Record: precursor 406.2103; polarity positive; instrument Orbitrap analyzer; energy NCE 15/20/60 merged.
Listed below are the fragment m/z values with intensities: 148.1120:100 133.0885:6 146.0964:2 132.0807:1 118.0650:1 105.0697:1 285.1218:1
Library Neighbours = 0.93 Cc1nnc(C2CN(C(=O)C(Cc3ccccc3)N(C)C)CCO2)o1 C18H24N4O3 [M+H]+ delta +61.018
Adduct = [M+H]+
Neutral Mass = 405.2028
Candidate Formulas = C22H26F3N3O (+0.6 ppm), C21H37Cl2NS (+1.6 ppm), C18H33FN3O2PS (+3.7 ppm), C21H31ClF3NO (-4.0 ppm); 42 CHNOPSFCl formulas within 5 ppm
Formula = C22H26F3N3O
Groups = amide, secondary amine, aniline nitrogen, benzene ring, pyrrolidine, trifluoromethyl
Smiles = CC(NC(=O)C1CNCC1c1ccc(C(F)(F)F)cc1)c1ccc(N(C)C)cc1
